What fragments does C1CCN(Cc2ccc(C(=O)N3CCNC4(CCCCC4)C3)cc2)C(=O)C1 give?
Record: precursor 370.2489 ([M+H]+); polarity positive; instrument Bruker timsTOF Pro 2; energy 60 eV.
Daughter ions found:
30-100%:
160.077 [C10H10NO+]; 188.108 [C12H14NO+]; 216.103 [C13H14NO2+]
5-30%:
82.066 [C5H8N+]; 89.039 [C7H5+]; 91.055 [C7H7+]; 105.034 [C7H5O+]; 105.071 [C8H9+]; 118.042; 130.067 [C9H8N+]; 132.082 [C9H10N+]; 146.061 [C9H8NO+]; 160.113 [C11H14N+]; 259.145 [C15H19N2O2+]
0-5%:
77.039 [C6H5+]; 84.081 [C5H10N+]; 95.086 [C7H11+]; 107.050 [C7H7O+]; 118.066 [C8H8N+]; 132.046 [C8H6NO+]
